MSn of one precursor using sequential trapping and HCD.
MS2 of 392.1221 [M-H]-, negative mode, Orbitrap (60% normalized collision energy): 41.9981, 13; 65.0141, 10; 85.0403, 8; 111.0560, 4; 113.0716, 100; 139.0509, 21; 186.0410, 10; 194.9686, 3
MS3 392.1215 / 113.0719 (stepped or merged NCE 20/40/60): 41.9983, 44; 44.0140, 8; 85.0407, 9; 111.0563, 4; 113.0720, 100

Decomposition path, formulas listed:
C17H22N5O2S2-, minus C12H13N3OS2 gives C5H9N2O-
{"formula": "C17H23N5O2S2", "smiles": "Cc1nc(NC(=O)N2CCCC2C(N)=O)sc1-c1csc(C(C)(C)C)n1", "name": "A66"}
